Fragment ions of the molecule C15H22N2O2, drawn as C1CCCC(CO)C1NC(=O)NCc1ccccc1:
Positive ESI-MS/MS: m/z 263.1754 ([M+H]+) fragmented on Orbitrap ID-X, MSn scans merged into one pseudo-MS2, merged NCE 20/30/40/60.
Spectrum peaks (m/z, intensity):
55.0542:188[C4H7+] 65.0385:113[C5H5+] 67.0542:260[C5H7+] 91.0542:274[C7H7+] 95.0855:562[C7H11+] 108.0804:82[C7H10N+] 130.1224:999[C7H16NO+] 263.1754:68[C15H23N2O2+]
